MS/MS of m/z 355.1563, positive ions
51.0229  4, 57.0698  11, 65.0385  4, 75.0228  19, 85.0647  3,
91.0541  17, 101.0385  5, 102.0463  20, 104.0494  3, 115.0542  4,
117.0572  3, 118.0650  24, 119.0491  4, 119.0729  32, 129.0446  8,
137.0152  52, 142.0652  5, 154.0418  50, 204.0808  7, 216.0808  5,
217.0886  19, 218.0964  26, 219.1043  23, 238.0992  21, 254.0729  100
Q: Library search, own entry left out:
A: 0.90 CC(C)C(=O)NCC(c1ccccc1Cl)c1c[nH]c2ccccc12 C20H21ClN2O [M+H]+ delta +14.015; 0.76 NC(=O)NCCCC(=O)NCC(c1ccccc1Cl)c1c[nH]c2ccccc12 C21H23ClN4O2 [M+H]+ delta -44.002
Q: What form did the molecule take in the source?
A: [M+H]+
Q: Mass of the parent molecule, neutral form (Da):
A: 354.1499
Q: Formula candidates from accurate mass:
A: C11H20F6N4O2 (-0.1 ppm), C13H27ClN4O3S (-0.6 ppm), C21H23ClN2O (-2.4 ppm), C13H25Cl2FN6 (-3.3 ppm), C14H22N6O3S (+4.6 ppm); 34 CHNOPSFCl formulas within 5 ppm
Q: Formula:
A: C21H23ClN2O
Q: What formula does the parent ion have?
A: C21H24ClN2O+
Q: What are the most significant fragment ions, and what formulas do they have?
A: 254.0729 C16H13ClN+, 238.0992 C13H17ClNO+, 219.1043 C16H13N+, 218.0964 C16H12N+, 154.0418 C8H9ClN+, 137.0152 C8H6Cl+, 119.0729 C8H9N+, 118.0650 C8H8N+
Q: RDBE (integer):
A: 11
Q: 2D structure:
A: CC(C)CC(=O)NCC(c1ccccc1Cl)c1c[nH]c2ccccc12
Q: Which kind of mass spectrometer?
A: Orbitrap ID-X, MSn scans merged into one pseudo-MS2
Q: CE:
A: merged NCE 15/20/30/40/60
